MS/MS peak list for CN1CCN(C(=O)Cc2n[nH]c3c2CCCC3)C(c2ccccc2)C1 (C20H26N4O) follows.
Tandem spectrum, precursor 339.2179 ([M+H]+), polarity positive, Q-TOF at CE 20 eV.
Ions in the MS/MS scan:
strong (>30%): 177.1396 206.1293 339.2183
medium (5-30%): 163.0879 220.1455
weak (<5%): 321.2082
